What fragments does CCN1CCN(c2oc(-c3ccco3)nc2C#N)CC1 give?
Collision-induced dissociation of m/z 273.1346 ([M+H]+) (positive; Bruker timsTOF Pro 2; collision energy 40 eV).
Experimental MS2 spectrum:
70.0656; 6
83.0609; 4
84.0809; 7
95.0138; 11
97.0765; 6
98.0844; 6
103.0299; 4
111.0926; 6
112.1004; 6
113.1082; 9
131.0251; 100
133.0403; 5
141.1029; 7
149.0828; 9
159.0199; 15
229.0727; 6
Collision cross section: 168.1
